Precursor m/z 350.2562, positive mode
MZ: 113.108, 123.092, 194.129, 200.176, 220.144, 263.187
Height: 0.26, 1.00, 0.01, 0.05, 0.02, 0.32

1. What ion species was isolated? [M+H]+
2. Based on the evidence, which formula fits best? C18H31N5O2
3. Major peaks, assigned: 263.187 C14H23N4O+, 200.176 C10H22N3O+, 123.092 C7H11N2+, 113.108 C6H13N2+
4. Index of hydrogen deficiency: 6
5. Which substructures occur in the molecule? amide, tertiary amine, piperazine, pyrazole
6. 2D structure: Cc1n[nH]c(C)c1C(C)C(=O)N1CCN(C(C)C(=O)NC(C)C)CC1
7. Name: 2-{4-[2-(3,5-dimethyl-1H-pyrazol-4-yl)propanoyl]piperazin-1-yl}-N-(propan-2-yl)propanamide
8. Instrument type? Bruker timsTOF Pro 2
9. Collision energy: 40 eV
10. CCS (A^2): 187.8
